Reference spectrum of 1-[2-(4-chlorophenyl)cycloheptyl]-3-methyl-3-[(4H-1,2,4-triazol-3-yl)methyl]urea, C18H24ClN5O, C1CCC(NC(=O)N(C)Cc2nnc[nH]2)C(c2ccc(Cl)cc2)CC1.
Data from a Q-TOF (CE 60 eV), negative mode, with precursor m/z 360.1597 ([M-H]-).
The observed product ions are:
111.0676 = 100; 109.0515 = 2; 82.0417 = 2; 81.0334 = 42; 68.0254 = 7
Collision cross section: 186.9
